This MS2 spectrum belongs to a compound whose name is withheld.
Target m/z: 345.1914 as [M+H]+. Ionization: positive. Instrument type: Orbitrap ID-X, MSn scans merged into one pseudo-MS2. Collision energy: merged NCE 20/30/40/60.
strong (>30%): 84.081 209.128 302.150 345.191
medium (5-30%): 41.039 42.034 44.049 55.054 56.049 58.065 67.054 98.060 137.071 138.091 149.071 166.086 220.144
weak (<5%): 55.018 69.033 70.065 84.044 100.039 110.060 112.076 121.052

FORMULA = C18H24N4O3
SMILES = CN1CC(C(=O)N2CCC(COc3ccc(C4CC4)nn3)C2)CC1=O
